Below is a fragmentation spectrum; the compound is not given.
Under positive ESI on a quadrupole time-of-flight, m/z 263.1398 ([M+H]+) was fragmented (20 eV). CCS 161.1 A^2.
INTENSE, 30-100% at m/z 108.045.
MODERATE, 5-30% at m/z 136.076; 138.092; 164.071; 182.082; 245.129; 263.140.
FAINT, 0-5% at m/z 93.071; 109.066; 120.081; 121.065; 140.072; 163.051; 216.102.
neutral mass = 262.1317
precursor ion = C14H19N2O3+
fragments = 245.129 C14H17N2O2+, 138.092 C8H12NO+, 108.045 C6H6NO+
neutral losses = H2O (water) to 245.129
formula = C14H18N2O3
rdbe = 7
groups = carboxylic acid; amide; piperidine
smiles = Cn1cccc1C(=O)N1CCC2(CC1)CC2C(=O)O
